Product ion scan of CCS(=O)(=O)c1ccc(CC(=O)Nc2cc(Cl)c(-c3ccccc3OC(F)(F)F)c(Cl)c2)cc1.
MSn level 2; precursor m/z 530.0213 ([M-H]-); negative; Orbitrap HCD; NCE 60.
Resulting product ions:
154.0094	999
183.0484	117	C9H11O2S-
106.0423	58
185.9992	45
63.9624	26	O2S-
